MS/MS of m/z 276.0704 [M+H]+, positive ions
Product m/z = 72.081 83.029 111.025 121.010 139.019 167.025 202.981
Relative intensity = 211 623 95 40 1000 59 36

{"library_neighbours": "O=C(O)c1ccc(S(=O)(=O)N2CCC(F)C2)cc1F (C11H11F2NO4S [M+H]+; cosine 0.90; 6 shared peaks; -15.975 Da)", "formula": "C11H14FNO4S", "precursor_ion": "C11H15FNO4S+", "fragments": "139.019 C7H4FO2+; 111.025 C6H4FO+; 72.081 C4H10N+", "rdbe": "5", "smiles": "CCN(CC)S(=O)(=O)c1ccc(F)c(C(=O)O)c1", "instrument": "Bruker timsTOF Pro 2", "collision_energy": "40 eV", "ccs": "155.5"}
